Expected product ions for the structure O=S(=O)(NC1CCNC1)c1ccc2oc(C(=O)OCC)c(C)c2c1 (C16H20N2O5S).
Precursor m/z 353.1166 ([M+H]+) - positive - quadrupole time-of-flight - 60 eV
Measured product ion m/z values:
mz,intensity
77.0388,38
90.0460,13
91.0544,93
101.0390,16
102.0471,20
103.0546,69
119.0495,42
129.0340,23
131.0498,69
145.0293,39
146.0371,13
147.0444,49
158.0369,19
174.0321,91
175.0393,100
195.0119,21
203.0458,47
203.0710,16
223.0058,39
231.0769,20
CCS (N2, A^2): 192.3
